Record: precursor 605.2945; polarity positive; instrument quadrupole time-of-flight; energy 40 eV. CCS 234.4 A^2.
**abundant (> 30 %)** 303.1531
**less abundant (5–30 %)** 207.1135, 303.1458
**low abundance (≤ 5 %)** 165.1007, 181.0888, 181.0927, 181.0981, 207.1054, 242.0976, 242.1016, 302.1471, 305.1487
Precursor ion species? [2M+H]+. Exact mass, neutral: 302.1431. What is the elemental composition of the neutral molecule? C17H19FN2O2. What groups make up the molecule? tertiary amine, benzene ring, pyridine, morpholine, aryl fluoride. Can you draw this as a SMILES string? Cn1ccc(CN2CCOC(c3ccc(F)cc3)C2)cc1=O.
